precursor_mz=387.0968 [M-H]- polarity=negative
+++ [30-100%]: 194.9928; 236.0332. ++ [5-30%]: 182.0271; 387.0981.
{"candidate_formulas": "C18H20N4O2S2 (+3.4 ppm), C15H22ClN4O4P (-6.8 ppm), C15H13F5N6O (-7.8 ppm); 171 CHNOPSFCl formulas within 10 ppm", "formula": "C18H20N4O2S2", "fragments": "236.0332 C10H10N3S2-; 182.0271 C8H8NO2S-", "smiles": "CC(Sc1nnc(Cc2cccs2)n1C1CC1)C(=O)NCc1ccco1", "instrument": "Bruker timsTOF Pro 2", "collision_energy": "stepped 20/40/60 eV", "ccs": "189.4"}
